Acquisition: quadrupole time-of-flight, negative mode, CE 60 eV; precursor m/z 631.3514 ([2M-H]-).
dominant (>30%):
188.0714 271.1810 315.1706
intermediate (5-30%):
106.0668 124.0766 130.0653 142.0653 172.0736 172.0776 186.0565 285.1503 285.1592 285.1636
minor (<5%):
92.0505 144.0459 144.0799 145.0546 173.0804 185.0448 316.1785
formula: C18H24N2O3
smiles: CC1CCN(C(=O)CN2CC(CC(=O)O)c3ccccc32)CC1
